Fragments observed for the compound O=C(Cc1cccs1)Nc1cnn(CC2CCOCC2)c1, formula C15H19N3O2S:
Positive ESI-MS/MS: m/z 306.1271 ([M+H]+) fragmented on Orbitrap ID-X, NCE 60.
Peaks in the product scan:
[41.0384, 31] [C3H5+] [43.0177, 39] [C2H3O+] [43.0541, 10] [C3H7+] [53.0383, 8] [C4H5+]
[55.0540, 23] [C4H7+] [57.0332, 31] [C3H5O+] [65.0382, 7] [C5H5+] [69.0695, 100] [C5H9+]
[79.0538, 38] [C6H7+] [81.0695, 65] [C6H9+] [84.0553, 21] [C3H6N3+] [96.0552, 3] [C4H6N3+]
[97.0103, 54] [C5H5S+] [99.0259, 25] [C5H7S+] [99.0800, 61] [C6H11O+] [110.0344, 14] [C4H4N3O+]
[121.0646, 7] [151.0752, 6] [208.0539, 6] [C9H10N3OS+] [208.1073, 4] [C10H14N3O2+]
